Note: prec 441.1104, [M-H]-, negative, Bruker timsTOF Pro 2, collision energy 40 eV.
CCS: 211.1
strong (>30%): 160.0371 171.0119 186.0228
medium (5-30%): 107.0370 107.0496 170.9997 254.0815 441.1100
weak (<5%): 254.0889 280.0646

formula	C20H21F3N2O4S
groups	amide, methoxy, sulfonamide, benzene ring, piperidine, trifluoromethyl
smiles	COc1ccc(S(=O)(=O)N2CCC(C(=O)Nc3ccc(C(F)(F)F)cc3)CC2)cc1
